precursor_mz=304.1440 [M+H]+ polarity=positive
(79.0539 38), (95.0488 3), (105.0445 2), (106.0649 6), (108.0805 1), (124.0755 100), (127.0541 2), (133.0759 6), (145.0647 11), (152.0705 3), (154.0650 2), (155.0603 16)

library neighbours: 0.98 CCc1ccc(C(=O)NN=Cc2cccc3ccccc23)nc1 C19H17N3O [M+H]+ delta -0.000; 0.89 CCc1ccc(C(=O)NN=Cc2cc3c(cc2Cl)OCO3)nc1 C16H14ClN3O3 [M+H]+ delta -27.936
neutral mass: 303.1372
formula: C19H17N3O
fragments: 133.0759 C8H9N2+, 106.0649 C7H8N+
rdbe: 13
smiles: CCc1ccc(C(=O)NN=Cc2ccc3ccccc3c2)nc1
instrument: Orbitrap ID-X
collision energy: NCE 60%
